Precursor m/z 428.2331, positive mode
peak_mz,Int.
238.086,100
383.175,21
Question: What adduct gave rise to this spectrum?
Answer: [M+H]+
Question: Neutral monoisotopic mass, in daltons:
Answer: 427.2260
Question: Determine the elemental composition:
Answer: C27H29N3O2
Question: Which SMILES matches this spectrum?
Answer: C(=O)(Nc1ccc(C(=O)N2CCCC(N(C)C)c3ccccc32)cc1)c1ccccc1C
Question: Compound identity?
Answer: Mozavaptan
Question: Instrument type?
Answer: Orbitrap ID-X
Question: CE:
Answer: NCE 20%
